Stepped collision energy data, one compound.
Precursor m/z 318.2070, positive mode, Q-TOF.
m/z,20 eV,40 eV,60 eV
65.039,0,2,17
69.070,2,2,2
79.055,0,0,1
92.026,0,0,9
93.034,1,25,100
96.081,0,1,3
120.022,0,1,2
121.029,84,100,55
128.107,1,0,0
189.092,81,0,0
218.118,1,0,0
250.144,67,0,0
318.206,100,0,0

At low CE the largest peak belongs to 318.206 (C19H28NO3+); by high CE, 93.034 (C6H5O+) is largest.
Q: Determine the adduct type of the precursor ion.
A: [M+H]+
Q: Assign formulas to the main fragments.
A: 250.144 C14H20NO3+, 189.092 C12H13O2+, 121.029 C7H5O2+, 93.034 C6H5O+, 65.039 C5H5+
Q: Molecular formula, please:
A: C19H27NO3
Q: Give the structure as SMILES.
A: COCC1CCN(C(=O)c2cccc(OCC=C(C)C)c2)CC1
